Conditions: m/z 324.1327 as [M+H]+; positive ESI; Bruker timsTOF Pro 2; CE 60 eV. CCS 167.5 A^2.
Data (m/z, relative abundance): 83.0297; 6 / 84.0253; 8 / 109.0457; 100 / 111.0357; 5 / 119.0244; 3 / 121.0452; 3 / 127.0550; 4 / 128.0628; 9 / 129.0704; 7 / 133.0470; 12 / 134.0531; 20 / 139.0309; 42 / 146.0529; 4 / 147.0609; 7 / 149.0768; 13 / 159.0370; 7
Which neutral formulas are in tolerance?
C13H18ClN7O (-2.2 ppm), C16H16F3N3O (+2.7 ppm), C15H24ClF2NS (-9.8 ppm); 43 CHNOPSFCl formulas within 10 ppm
What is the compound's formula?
C16H16F3N3O
Rings/DBs:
9
Groups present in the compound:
amide, benzene ring, pyrrolidine, pyrazole, aryl fluoride
Proposed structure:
O=C(c1ccnn1CC(F)F)N1CCCC1c1cccc(F)c1
What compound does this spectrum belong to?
1-(2,2-difluoroethyl)-5-[2-(3-fluorophenyl)pyrrolidine-1-carbonyl]-1H-pyrazole
